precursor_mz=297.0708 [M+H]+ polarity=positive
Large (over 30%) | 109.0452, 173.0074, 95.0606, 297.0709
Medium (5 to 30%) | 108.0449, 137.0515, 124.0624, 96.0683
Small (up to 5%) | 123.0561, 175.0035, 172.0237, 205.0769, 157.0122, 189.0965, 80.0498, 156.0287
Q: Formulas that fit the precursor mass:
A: C13H13FN2O3S (+1.5 ppm), C13H8N6O3 (-7.6 ppm), C15H11F3O3 (-8.5 ppm); 60 CHNOPSFCl formulas within 10 ppm
Q: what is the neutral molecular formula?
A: C13H13FN2O3S
Q: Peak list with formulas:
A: 173.0074 C7H6FO2S+; 109.0452 C7H6F+; 95.0606 C5H7N2+
Q: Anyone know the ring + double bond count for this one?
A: 8
Q: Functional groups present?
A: sulfonamide, benzene ring, aryl fluoride
Q: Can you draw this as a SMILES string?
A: Cc1ccc(S(=O)(=O)Nc2nocc2C2CC2)cc1F
Q: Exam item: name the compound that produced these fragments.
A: N-(4-cyclopropyl-1,2-oxazol-3-yl)-3-fluoro-4-methylbenzene-1-sulfonamide
Q: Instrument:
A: Bruker timsTOF Pro 2
Q: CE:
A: 20 eV
Q: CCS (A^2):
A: 162.6
